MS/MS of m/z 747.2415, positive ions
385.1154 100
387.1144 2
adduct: [2M+Na]+
neutral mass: 362.1267
formula: C21H18N2O4
fragments: 385.1154 C21H18N2NaO4+
instrument: Bruker timsTOF Pro 2
collision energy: stepped 20/40/60 eV
ccs: 261.1
